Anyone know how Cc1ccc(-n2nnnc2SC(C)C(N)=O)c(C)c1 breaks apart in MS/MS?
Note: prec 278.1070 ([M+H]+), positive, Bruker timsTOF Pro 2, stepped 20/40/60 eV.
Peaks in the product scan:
(91.0545,13%) [C7H7+]
(118.0655,11%)
(120.0812,15%)
(131.0607,21%)
(132.0742,19%)
(145.0769,39%)
(146.0838,24%)
(147.0930,43%)
(163.0327,13%)
(164.0435,14%)
(171.0923,10%)
(177.0486,21%)
(178.0554,26%)
(179.0640,44%)
(205.0799,100%)
(233.0747,16%)
Collision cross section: 160.8
